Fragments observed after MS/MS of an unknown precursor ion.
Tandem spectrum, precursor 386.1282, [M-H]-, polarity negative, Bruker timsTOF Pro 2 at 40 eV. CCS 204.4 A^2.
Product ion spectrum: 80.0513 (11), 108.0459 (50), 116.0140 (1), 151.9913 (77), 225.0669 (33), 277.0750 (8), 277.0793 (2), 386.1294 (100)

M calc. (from [M-H]-): 386.1282 + 1.0073 = 387.1355 Da
The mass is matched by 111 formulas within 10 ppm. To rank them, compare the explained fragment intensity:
C12H22N9O2PS 0.0 ppm, 100%
C20H22ClN3O3 +1.3 ppm, 100%
C19H22N3O4P +1.8 ppm, 100%
C18H21N5O3S -2.7 ppm, 100%
C18H18FN5O4 +3.1 ppm, 100%
Coverage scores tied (C20H22ClN3O3, C19H22N3O4P); formula set to C20H22ClN3O3 (+1.3 ppm, RDBE 11).
Fragment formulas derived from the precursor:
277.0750 C14H14ClN2O2-, loss of C6H7NO
225.0669 C13H9N2O2-, loss of C7H12ClNO
151.9913 C7H3ClNO-, loss of C13H18N2O2
108.0459 C6H6NO-, loss of C14H15ClN2O2
80.0513 C5H6N-, loss of C15H15ClN2O3
Explained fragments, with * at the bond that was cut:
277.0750 *C(=O)Nc1ccc(Cl)c(C(=O)NC2CCCCC2)c1
225.0669 *c1ccc(NC(=O)c2ccn(C)c(=O)c2)cc1*
108.0459 *c1ccn(C)c(=O)c1
Assigned: N-[4-chloro-3-(cyclohexylcarbamoyl)phenyl]-1-methyl-2-oxo-1,2-dihydropyridine-4-carboxamide / C20H22ClN3O3 / c1(Cl)ccc(NC(=O)c2ccn(C)c(=O)c2)cc1C(=O)NC1CCCCC1
